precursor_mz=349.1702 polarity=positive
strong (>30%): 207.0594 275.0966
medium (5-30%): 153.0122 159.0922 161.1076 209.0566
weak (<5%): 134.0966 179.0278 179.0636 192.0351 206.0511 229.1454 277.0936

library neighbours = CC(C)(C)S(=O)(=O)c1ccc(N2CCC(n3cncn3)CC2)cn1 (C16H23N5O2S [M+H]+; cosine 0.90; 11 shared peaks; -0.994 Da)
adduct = [M+H]+
formula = C17H24N4O2S
fragments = 275.0966 C13H15N4OS+; 207.0594 C10H11N2OS+; 159.0922 C10H11N2+
smiles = CC(C)(C)S(=O)(=O)c1ccc(N2CCC(n3cccn3)CC2)cn1
instrument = Bruker timsTOF Pro 2
collision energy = 40 eV
ccs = 185.1
